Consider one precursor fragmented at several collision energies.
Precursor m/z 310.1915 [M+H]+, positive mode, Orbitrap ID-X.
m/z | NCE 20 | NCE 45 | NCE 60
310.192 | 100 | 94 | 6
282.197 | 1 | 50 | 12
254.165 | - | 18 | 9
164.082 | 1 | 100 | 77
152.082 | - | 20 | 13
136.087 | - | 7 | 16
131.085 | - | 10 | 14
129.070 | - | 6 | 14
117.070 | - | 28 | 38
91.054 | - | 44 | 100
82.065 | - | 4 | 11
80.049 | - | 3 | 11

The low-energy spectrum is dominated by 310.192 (C19H24N3O+), the high-energy spectrum by 91.054 (C7H7+).
- What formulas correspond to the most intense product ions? 282.197 C18H24N3+; 254.165 C16H20N3+; 164.082 C8H10N3O+; 152.082 C7H10N3O+; 136.087 C7H10N3+; 131.085 C10H11+; 129.070 C10H9+; 117.070 C9H9+
- What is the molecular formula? C19H23N3O
- Connectivity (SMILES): O=c1c(N2CCC(Cc3ccccc3)CC2)nccn1C1CC1
